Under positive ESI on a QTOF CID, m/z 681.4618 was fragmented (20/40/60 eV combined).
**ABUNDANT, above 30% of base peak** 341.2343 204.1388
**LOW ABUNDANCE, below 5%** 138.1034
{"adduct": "[2M+H]+", "formula": "C20H28N4O", "fragments": "341.2343 C20H29N4O+, 204.1388 C13H18NO+, 138.1034 C7H12N3+", "smiles": "OCC1(c2ccccc2)CCCN(Cc2nnc3n2CCCCC3)C1"}
